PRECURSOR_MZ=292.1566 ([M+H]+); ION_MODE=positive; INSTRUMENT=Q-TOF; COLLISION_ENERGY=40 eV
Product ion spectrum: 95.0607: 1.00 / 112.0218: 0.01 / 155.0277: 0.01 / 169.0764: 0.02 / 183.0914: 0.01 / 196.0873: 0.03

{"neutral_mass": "291.1484", "fragments": "196.0873 C12H10N3+; 95.0607 C5H7N2+", "formula": "C17H17N5", "groups": "nitrile, benzene ring, pyridine, pyrazole", "smiles": "CCN(Cc1cnn(C)c1)c1c(C#N)cnc2ccccc12"}
